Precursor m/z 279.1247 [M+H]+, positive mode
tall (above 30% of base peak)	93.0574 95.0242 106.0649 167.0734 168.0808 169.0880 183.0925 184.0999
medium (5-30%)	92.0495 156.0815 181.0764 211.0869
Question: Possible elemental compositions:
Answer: C16H14N4O (+2.4 ppm), C12H22O5S (-4.9 ppm), C8H18F4N4S (-5.1 ppm); 22 CHNOPSFCl formulas within 10 ppm
Question: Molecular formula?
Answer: C16H14N4O
Question: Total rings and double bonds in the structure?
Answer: 12
Question: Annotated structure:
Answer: O=C(Nc1ccc(Cc2ccncc2)cc1)c1cc[nH]n1
Question: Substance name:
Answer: N-{4-[(pyridin-4-yl)methyl]phenyl}-1H-pyrazole-3-carboxamide
Question: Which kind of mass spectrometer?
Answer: Bruker timsTOF Pro 2
Question: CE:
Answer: 60 eV
Question: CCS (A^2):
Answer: 176.8
